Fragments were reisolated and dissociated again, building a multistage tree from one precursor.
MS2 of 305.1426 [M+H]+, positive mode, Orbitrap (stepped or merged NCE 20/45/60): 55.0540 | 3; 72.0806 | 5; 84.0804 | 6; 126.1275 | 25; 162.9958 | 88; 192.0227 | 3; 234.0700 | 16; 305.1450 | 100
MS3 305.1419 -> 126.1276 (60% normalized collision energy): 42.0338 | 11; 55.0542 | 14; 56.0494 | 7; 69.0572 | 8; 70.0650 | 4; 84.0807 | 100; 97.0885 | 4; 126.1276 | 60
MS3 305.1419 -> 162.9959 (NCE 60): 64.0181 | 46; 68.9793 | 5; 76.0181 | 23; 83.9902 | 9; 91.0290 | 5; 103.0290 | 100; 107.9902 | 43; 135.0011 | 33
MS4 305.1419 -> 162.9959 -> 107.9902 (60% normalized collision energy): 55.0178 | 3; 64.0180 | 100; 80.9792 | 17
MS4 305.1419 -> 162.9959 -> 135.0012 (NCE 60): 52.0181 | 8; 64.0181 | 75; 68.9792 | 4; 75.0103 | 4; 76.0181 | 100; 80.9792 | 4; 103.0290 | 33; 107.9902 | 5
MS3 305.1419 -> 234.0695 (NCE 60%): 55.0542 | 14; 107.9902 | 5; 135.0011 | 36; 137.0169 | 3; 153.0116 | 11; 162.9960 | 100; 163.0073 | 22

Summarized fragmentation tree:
C15H21N4OS+ -(C7H5N3OS)-> C8H16N+
C15H21N4OS+ -(C8H18N2)-> C7H3N2OS+ -(C2HNO)-> C5H2NS+
C15H21N4OS+ -(C8H18N2)-> C7H3N2OS+ -(CO)-> C6H3N2S+
C15H21N4OS+ -(C4H9N)-> C11H12N3OS+
Which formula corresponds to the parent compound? C15H20N4OS. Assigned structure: O=C(NCCCCN1CCCC1)c1ccc2nsnc2c1.
